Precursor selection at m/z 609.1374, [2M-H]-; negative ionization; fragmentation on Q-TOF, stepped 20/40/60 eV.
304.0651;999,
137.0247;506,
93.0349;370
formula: C15H15NO4S
fragments: 304.0651 C15H14NO4S-, 137.0247 C7H5O3-, 93.0349 C6H5O-
groups: carboxylic acid, amide, benzene ring, thiophene
smiles: Cc1cscc1C(=O)NCCOc1ccc(C(=O)O)cc1
